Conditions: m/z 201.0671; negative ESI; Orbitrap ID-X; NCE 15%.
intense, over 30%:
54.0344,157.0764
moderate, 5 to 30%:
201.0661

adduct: [M-H]-
candidate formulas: C11H10N2O2 (+0.7 ppm), C8H14ClF3 (+3.8 ppm), C6H11ClN6 (+5.0 ppm); 5 CHNOPSFCl formulas within 5 ppm
formula: C11H10N2O2
groups: carboxylic acid, benzene ring, pyrazole
smiles: Cn1nc(-c2ccccc2)cc1C(=O)O
name: 1-methyl-3-phenyl-1H-pyrazole-5-carboxylic acid
